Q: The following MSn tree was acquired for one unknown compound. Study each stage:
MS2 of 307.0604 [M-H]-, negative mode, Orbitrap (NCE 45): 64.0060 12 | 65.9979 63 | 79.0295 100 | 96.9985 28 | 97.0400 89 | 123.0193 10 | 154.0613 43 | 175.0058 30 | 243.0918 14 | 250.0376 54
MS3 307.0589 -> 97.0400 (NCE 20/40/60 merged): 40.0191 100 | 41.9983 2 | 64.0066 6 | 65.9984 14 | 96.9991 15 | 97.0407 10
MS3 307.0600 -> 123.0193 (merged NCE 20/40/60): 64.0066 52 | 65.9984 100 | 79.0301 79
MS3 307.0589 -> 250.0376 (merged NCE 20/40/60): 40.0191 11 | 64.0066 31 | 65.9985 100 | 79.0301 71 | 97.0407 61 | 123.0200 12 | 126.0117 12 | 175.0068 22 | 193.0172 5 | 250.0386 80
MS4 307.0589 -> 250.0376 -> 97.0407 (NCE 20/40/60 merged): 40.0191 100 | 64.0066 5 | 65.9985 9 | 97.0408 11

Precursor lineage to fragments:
C13H12ClN4O3- -(C9H7ClN2O2)-> C4H5N2O-
C13H12ClN4O3- -(C8H9ClN2O)-> C5H3N2O2-
C13H12ClN4O3- -(C2H3NO)-> C11H9ClN3O2- -(C7H4ClNO)-> C4H5N2O-
Q: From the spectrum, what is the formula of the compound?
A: C13H13ClN4O3
Q: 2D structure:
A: c1cc(Cl)cc(NC(=O)Nc2cc(=O)n(C)c(=O)n2C)c1
